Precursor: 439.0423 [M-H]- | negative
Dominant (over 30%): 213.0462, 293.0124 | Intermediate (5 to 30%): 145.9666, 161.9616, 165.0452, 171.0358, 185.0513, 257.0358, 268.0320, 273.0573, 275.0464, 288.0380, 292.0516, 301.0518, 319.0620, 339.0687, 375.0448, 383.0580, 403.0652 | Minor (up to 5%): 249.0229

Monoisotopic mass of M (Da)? 440.0499. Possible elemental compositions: C13H11F2N10O2PS (+0.7 ppm), C17H20F3O4PS2 (+0.7 ppm), C18H12ClF3N4O4 (-0.8 ppm), C23H10FN4O3P (+4.8 ppm); 189 CHNOPSFCl formulas within 5 ppm. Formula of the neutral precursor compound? C18H12ClF3N4O4. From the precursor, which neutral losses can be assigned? ClH (hydrogen chloride) to 403.0652. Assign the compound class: Organoheterocyclic compounds > Quinolines and derivatives > Quinoline carboxylic acids. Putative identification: Delafloxacin. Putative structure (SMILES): Nc1nc(-n2cc(C(=O)O)c(=O)c3cc(F)c(N4CC(O)C4)c(Cl)c32)c(F)cc1F. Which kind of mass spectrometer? Orbitrap ID-X, MSn scans merged into one pseudo-MS2. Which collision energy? stepped or merged NCE 15/20/40/60.
